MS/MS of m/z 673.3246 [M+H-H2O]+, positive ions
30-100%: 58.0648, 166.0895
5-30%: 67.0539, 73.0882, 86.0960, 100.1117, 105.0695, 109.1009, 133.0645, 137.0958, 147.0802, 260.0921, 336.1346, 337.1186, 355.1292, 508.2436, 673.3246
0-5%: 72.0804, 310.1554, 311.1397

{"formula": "C34H50N4O9S", "fragments": "166.0895 C6H16NO2S+, 67.0539 C5H7+, 58.0648 C3H8N+", "groups": "lactone, lactam, sulfone, ketone, alcohol, tertiary amine, pyrrolidine", "name": "Dalfopristin", "smiles": "CCN(CC)CCS(=O)(=O)C1CCN2C(=O)c3coc(n3)CC(=O)CC(O)C=C(C)C=CCNC(=O)C=CC(C)C(C(C)C)OC(=O)C12", "instrument": "Orbitrap ID-X", "collision_energy": "merged NCE 20/30/60"}
